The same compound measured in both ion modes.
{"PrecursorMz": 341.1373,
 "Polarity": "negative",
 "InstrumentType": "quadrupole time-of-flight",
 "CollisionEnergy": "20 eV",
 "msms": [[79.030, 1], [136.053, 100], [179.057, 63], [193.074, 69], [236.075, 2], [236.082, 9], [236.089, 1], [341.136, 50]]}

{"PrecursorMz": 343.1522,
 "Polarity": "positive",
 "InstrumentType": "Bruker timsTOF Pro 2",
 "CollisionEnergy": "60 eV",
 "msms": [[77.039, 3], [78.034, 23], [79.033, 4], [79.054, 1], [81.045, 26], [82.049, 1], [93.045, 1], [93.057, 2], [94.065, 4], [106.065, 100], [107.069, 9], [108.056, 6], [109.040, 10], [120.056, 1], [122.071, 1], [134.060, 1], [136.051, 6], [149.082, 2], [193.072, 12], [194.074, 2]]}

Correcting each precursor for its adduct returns 342.1446 from 341.1373 as [M-H]-; 342.1449 from 343.1522 as [M+H]+.
Q: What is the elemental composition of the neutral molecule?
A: C16H18N6O3
Q: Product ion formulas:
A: from the [M+H]+ precursor, 193.072 C8H9N4O2+; 106.065 C7H8N+; 94.065 C6H8N+; 78.034 C5H4N+
Q: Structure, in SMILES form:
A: Cn1c(=O)c2c(ncn2CC(=O)NCCc2ccccn2)n(C)c1=O
